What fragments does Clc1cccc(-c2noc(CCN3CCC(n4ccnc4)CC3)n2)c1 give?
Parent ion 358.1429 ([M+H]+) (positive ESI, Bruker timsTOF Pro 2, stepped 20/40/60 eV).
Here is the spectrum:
m/z 290.106/100.0 "C15H17ClN3O+", 165.022/75.4 "C8H6ClN2+", 358.144/54.2 "C18H21ClN5O+", 179.001/41.9 "C8H4ClN2O+", 111.000/31.3 "C6H4Cl+", 96.082/30.8 "C6H10N+", 139.087/6.7, 164.119/4.6 "C9H14N3+".
CCS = 180.2
